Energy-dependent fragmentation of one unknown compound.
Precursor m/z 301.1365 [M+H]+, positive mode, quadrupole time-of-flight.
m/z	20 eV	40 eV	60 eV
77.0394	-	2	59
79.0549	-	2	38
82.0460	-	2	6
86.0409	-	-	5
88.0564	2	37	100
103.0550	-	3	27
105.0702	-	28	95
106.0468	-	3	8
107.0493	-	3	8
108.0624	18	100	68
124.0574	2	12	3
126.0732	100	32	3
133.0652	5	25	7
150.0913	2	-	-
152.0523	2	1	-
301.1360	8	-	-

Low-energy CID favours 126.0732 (C4H10F2NO+), whereas high-energy CID favours 88.0564 (C4H7FN+).
- Molecular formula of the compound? C14H18F2N2O3
- Annotation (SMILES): O=C(NC1COc2ccccc2C1)N(CCO)CC(F)F
